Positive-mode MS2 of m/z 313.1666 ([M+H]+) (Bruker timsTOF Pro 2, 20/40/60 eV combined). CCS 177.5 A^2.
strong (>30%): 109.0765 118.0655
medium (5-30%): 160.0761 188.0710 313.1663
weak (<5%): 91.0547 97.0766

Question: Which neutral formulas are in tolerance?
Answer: C9H22ClFN8O (+1.3 ppm), C14H21FN4O3 (-1.4 ppm), C17H20N4O2 (+2.2 ppm); 31 CHNOPSFCl formulas within 10 ppm
Question: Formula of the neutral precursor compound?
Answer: C17H20N4O2
Question: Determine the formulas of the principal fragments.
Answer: 188.0710 C11H10NO2+; 160.0761 C10H10NO+; 118.0655 C8H8N+; 109.0765 C6H9N2+; 91.0547 C7H7+
Question: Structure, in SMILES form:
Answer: CC(=O)N1c2ccccc2CC1C(=O)NCc1cc(C)nn1C
